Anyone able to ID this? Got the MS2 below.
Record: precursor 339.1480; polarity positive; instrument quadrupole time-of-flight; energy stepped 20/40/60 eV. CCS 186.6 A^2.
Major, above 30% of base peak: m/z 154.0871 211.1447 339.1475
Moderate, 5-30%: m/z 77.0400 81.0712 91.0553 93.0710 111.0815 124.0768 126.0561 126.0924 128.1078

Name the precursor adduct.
[M+H]+
What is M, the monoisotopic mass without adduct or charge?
338.1397
Elemental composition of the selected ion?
C17H24ClN2O3+
Write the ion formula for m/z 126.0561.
C6H8NO2+
Identify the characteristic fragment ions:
77.0400 = phenyl
So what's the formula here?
C17H23ClN2O3
Degrees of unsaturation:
7
Can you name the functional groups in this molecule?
urea; benzene ring; pyrrolidine; aryl chloride
2D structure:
CC(CNC(=O)N1CCC2(CCOC2)C1)Oc1ccc(Cl)cc1
